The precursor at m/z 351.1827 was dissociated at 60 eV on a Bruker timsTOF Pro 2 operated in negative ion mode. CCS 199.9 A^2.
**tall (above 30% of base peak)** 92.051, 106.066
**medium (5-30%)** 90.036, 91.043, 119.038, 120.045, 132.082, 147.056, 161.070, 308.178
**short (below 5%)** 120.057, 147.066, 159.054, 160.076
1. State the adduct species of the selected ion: [M-H]-
2. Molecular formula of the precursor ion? C20H23N4O2-
3. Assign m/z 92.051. C6H6N-
4. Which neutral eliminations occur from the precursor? CHNO (isocyanic acid) to 308.178
5. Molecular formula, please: C20H24N4O2
6. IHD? 11
7. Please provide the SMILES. Cc1cccc(N2CCN(C(=O)c3ccc(NC(N)=O)cc3)CC2C)c1
8. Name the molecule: {4-[3-methyl-4-(3-methylphenyl)piperazine-1-carbonyl]phenyl}urea
